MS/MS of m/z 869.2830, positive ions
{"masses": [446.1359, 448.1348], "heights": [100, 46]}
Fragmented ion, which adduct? [2M+Na]+
What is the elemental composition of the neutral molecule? C22H22ClN5O2
Instrument: Bruker timsTOF Pro 2
Collision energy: 40 eV
Collision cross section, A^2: 283.1
